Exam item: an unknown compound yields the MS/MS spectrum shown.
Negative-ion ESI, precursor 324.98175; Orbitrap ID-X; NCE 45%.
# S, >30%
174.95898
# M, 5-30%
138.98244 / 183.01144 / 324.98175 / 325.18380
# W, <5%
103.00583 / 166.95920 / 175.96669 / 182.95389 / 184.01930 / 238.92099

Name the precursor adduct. [M-H]-. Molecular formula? C10H12Cl2N2O4S. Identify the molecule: N-(2,4-dichloro-5-hydroxyphenyl)morpholine-4-sulfonamide. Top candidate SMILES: O=S(=O)(Nc1cc(O)c(Cl)cc1Cl)N1CCOCC1.
